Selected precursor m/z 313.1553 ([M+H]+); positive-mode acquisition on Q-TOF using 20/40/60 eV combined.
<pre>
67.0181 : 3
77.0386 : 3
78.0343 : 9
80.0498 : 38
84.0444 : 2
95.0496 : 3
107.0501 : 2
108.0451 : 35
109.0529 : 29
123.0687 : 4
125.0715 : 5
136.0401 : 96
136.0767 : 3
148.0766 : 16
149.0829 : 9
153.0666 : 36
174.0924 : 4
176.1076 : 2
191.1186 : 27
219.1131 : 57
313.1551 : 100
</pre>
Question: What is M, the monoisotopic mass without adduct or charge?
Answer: 312.1474
Question: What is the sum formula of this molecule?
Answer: C18H20N2O3
Question: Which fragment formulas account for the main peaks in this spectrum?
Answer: 219.1131 C12H15N2O2+; 153.0666 C7H9N2O2+; 136.0401 C7H6NO2+; 108.0451 C6H6NO+; 80.0498 C5H6N+
Question: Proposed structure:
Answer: Cn1ccc(C(=O)NC2CCCC2Oc2ccccc2)cc1=O
